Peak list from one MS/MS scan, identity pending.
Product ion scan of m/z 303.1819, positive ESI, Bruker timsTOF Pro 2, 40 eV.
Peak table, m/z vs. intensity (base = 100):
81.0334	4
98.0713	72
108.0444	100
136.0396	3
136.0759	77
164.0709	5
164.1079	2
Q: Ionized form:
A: [M+H]+
Q: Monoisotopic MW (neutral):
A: 302.1743
Q: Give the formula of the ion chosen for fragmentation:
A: C16H23N4O2+
Q: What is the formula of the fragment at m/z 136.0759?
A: C8H10NO+
Q: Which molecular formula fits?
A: C16H22N4O2
Q: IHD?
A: 8
Q: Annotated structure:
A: CCOc1ccc(NC(=O)CC(C)n2nc(C)nc2C)cc1
